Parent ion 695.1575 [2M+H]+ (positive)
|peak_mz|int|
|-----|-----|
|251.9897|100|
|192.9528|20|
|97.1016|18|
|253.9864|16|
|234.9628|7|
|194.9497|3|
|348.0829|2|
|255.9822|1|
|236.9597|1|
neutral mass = 347.0758
formula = C15H19ClFNO3S
smiles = O=C(CS(=O)(=O)c1ccc(F)c(Cl)c1)NC1CCCCCC1
name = 2-(3-chloro-4-fluorobenzenesulfonyl)-N-cycloheptylacetamide
instrument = Bruker timsTOF Pro 2
collision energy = 60 eV
ccs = 255.5
